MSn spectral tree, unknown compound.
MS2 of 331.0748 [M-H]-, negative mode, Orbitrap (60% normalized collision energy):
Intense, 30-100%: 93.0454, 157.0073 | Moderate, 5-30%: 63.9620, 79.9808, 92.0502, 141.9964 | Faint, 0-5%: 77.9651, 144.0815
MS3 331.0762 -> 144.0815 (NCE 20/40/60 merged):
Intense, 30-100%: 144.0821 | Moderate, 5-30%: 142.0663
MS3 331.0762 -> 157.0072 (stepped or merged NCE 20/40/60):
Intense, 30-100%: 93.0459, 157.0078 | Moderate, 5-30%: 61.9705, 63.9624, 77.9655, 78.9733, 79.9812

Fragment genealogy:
C16H15N2O4S- -(C6H5NO4S)-> C10H10N-
C16H15N2O4S- -(C11H10O2)-> C5H5N2O2S-
Deduce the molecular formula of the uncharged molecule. C16H16N2O4S. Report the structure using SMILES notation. c12ccccc1CCC(NS(=O)(=O)c1cccnc1C(=O)O)C2.
